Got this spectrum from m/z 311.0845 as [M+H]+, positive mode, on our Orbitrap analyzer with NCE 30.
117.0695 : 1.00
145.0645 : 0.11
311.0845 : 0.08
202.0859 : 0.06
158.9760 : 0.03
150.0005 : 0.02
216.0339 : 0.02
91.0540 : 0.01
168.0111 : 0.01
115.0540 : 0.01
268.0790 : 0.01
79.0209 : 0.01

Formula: C17H14N2O2S
Fragments: 145.0645 C10H9O+, 117.0695 C9H9+
Name: 1-PHENYL-N-[3-(THIOPHEN-3-YL)-1,2-OXAZOL-5-YL]CYCLOPROPANE-1-CARBOXAMIDE
Smiles: C1(C(=O)Nc2cc(-c3ccsc3)no2)(c2ccccc2)CC1
